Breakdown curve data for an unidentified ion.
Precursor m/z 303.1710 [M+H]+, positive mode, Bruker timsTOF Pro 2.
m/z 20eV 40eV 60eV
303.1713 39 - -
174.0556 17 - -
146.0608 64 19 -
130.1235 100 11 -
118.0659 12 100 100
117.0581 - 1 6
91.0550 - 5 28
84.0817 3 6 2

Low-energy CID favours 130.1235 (C7H16NO+), whereas high-energy CID favours 118.0659 (C8H8N+).
{"formula": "C17H22N2O3", "smiles": "CCOCC1CCN(C(=O)CN2C(=O)Cc3ccccc32)C1"}
